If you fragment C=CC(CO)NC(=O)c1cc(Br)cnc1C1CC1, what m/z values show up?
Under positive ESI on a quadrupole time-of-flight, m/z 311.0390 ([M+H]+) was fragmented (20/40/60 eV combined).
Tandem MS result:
strong (>30%): 223.971 [C9H7BrNO+] 117.058 [C8H7N+] 240.997 [C9H10BrN2O+] 311.039 [C13H16BrN2O2+]
medium (5-30%): 195.976 [C8H7BrN+] 145.053 [C9H7NO+] 222.987 [C9H8BrN2+] 90.047
CCS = 164.7
